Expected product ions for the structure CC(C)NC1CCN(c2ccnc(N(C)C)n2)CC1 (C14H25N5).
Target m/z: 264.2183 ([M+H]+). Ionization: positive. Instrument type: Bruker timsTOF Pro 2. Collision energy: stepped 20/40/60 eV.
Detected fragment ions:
<productMz>264.219 205.145 177.114 151.098 124.087 122.072 95.061 80.037</productMz>
<ab>100 40 12 54 3 36 11 3</ab>
CCS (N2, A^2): 168.5
